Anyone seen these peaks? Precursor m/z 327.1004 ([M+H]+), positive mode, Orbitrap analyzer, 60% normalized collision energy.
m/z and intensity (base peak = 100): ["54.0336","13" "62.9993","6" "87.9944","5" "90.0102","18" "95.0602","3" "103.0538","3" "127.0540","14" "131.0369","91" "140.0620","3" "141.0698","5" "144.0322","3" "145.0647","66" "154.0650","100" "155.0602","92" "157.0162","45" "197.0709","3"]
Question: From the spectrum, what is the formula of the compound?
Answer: C17H15ClN4O
Question: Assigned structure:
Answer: c1cc(C=NNC(=O)c2c(Cl)c(C)nn2C)c2ccccc2c1
